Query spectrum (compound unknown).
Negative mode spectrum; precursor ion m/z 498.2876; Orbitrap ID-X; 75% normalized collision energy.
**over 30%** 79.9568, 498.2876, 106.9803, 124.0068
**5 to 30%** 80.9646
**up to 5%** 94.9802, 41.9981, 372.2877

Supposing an [M-H]- ion, M works out to 498.2876 + 1.0073 = 499.2949 Da.
Mass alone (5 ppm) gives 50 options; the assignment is C26H45NO6S, error -3.8 ppm, RDBE 5.
Product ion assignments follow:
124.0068 C2H6NO3S-, loss of C24H38O3; taurine
106.9803 C2H3O3S-, loss of C24H41NO3
80.9646 HO3S-, loss of C26H43NO3
79.9568 O3S-, loss of C26H44NO3; SO3 radical anion
Structural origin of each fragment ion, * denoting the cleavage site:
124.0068 *NCCS(=O)(=O)O
106.9803 *CCS(=O)(=O)O
80.9646 *S(=O)(=O)O
79.9568 *S(=O)(=O)O
Identified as O=C(CCC(C)C1CCC2C3C(O)CC4CC(O)CCC4(C)C3CCC12C)NCCS(=O)(=O)O (molecular formula C26H45NO6S).
Biosynthetic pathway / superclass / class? Terpenoids; Steroids
Genus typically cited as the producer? Homo
